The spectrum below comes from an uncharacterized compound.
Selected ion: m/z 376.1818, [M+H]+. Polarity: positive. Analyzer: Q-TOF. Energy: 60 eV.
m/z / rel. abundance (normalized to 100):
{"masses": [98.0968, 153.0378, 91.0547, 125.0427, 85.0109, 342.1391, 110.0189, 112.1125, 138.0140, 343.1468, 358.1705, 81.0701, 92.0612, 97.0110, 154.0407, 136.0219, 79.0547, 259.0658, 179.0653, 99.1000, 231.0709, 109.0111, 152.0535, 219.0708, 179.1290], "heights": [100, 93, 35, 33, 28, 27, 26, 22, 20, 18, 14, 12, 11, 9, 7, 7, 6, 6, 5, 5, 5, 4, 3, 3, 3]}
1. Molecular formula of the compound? C18H25N5O2S
2. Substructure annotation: amide; thiophene
3. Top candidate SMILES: c1(C(=O)Nc2ncn(CC(=O)N3CCCCCC3)n2)ccc(C(C)C)s1
4. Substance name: N-{1-[2-(azepan-1-yl)-2-oxoethyl]-1H-1,2,4-triazol-3-yl}-5-(propan-2-yl)thiophene-2-carboxamide
